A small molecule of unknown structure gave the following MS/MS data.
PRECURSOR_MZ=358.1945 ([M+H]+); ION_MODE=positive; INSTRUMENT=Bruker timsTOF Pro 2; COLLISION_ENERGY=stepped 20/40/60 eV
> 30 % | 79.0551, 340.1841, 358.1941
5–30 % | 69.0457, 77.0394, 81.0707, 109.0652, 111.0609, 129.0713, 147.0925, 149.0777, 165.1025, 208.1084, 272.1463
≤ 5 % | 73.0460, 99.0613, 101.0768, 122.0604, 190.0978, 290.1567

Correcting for [M+H]+, the parent compound comes out at 358.1945 - 1.0073 = 357.1872 Da.
How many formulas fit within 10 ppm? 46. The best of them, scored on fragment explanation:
C12H23N9O4 -0.2 ppm, 91%
C10H25F2N9OS +0.4 ppm, 91%
C17H25F2N3O3 +2.3 ppm, 99%
C17H28FN3O2S -3.9 ppm, 91%
C20H24FN3O2 +5.5 ppm, 94%
Fragment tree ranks C17H25F2N3O3 first (+2.3 ppm, RDBE 6).
Explained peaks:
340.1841 C17H24F2N3O2+, loss of water (H2O)
208.1084 C10H14N3O2+, loss of C7H12F2O
149.0777 C7H11F2O+, loss of C10H15N3O2
81.0707 C6H9+, loss of C11H17F2N3O3
69.0457 C3H5N2+, loss of C14H21F2NO3
The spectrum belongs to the C17H25F2N3O3 compound CC(F)(F)C1(C(=O)NC2CC(Cn3cccn3)CC2O)CCOCC1.
